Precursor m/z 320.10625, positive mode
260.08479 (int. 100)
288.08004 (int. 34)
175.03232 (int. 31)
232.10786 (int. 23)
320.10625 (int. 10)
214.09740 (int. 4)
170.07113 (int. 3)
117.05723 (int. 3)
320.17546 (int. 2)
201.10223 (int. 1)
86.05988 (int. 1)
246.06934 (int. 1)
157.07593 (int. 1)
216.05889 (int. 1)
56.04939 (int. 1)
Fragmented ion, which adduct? [M+H]+
Best-fit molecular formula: C15H17N3O3S
Peak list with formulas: 288.08004 C14H14N3O2S+; 260.08479 C13H14N3OS+; 175.03232 C9H7N2S+
Structure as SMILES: COC(=O)CSc1nc(N2CCOCC2)c2ccccc2n1
MS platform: Orbitrap ID-X
Energy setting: NCE 45
